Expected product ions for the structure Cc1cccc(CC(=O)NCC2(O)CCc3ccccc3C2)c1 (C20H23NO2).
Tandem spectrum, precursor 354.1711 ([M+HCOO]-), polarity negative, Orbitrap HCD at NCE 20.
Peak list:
abundant (over 30%) | 44.998
less abundant (5 to 30%) | 290.155 308.166
